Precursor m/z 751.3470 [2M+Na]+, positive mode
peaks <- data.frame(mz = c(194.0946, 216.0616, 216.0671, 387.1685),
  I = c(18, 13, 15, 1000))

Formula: C22H24N2O3
Fragments: 387.1685 C22H24N2NaO3+
Rdbe: 12
Smiles: c12ccccc1ccc(CN(C)C(=O)NCc1ccc(OC)c(OC)c1)c2
Instrument: Bruker timsTOF Pro 2
Collision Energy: 60 eV
Ccs: 263.4
